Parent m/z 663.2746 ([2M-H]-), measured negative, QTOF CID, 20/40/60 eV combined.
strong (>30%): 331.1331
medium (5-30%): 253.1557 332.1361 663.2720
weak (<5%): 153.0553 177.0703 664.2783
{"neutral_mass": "332.1406", "formula": "C14H24N2O5S", "fragments": "331.1331 C14H23N2O5S-, 253.1557 C13H21N2O3-, 177.0703 C6H13N2O2S-, 153.0553 C8H9O3-", "groups": "carboxylic acid, amide, sulfonamide", "smiles": "CS(=O)(=O)N1CCCN(C(=O)C2CCCC(C(=O)O)C2)CC1", "name": "3-(4-methanesulfonyl-1,4-diazepane-1-carbonyl)cyclohexane-1-carboxylic acid"}
